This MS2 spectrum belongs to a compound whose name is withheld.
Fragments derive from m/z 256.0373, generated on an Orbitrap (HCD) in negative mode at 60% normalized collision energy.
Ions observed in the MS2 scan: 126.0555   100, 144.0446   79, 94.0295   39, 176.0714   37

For [M-H]- the neutral molecule weighs 256.0373 + 1.0073 = 257.0446.
formula_candidates=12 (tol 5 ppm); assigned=C11H12ClNO4; error=-3.5 ppm; rdbe=6
Identify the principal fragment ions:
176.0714 C10H10NO2-, loss of CHClO2
144.0446 C9H6NO-, loss of C2H5ClO3
Fragments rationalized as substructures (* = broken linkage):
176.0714 *c1ccc(NC(=O)C(C)OC)cc1*
Verdict: C(=O)(Nc1ccc(Cl)c(C(=O)O)c1)C(C)OC (formula C11H12ClNO4).
